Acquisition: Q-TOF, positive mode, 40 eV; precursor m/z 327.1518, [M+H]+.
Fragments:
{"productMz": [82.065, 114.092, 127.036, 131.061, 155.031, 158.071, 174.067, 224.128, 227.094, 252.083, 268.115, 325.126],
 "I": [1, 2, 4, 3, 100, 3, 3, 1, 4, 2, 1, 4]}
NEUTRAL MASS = 326.1442
PRECURSOR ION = C16H21F2N2O3+
FRAGMENTS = 227.094 C14H13NO2+; 155.031 C8H5F2O+; 127.036 C7H5F2+
FORMULA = C16H20F2N2O3
RDBE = 7
SMILES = CNC(=O)C1(COC)CCCN1C(=O)c1cc(C)c(F)cc1F
